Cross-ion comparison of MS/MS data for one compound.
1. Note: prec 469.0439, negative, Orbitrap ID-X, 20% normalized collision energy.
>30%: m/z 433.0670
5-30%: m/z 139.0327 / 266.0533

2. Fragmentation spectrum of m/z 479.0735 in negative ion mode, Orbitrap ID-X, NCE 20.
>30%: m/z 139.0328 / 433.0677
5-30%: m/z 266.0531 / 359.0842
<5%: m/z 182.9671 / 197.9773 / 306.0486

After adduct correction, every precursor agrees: 434.0745 from 469.0439 as [M+Cl]-; 434.0753 from 479.0735 as [M+HCOO]-.
FORMULA: C18H19ClN6OS2
FRAGMENTS: from the [M+HCOO]- precursor, 433.0677 C18H18ClN6OS2-
SMILES: Cc1cc(C)nc(SCc2nnc(SCC(=O)Nc3cccc(Cl)c3)n2C)n1
